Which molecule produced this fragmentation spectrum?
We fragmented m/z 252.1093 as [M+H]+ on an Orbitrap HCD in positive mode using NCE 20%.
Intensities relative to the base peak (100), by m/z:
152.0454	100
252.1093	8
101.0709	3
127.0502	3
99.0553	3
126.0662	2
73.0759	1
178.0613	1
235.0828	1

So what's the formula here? C10H13N5O3
Write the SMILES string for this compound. COc1nccc(NC(=O)N2CCNC(=O)C2)n1
